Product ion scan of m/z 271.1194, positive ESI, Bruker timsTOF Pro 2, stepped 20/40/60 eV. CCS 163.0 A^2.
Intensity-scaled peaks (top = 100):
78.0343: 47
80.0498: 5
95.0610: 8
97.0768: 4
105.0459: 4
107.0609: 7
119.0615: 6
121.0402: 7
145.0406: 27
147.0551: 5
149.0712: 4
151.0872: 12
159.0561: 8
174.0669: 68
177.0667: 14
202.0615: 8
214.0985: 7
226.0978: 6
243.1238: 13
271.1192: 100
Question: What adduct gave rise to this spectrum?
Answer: [M+H]+
Question: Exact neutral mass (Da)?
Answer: 270.1117
Question: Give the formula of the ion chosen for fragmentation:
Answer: C14H15N4O2+
Question: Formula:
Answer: C14H14N4O2
Question: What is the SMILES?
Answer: O=C1CN(c2cc(=O)n3ccccc3n2)CC2(CC2)N1
